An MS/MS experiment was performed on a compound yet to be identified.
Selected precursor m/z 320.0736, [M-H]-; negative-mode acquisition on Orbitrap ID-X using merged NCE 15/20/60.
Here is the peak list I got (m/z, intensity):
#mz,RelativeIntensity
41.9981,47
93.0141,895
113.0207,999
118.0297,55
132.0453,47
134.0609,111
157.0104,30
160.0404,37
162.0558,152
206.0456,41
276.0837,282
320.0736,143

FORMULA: C16H13F2NO4
NAME: 4-{[(2,5-difluorophenyl)formamido]methyl}-2-methoxybenzoic acid
SMILES: c1cc(C(=O)O)c(OC)cc1CNC(=O)c1cc(F)ccc1F
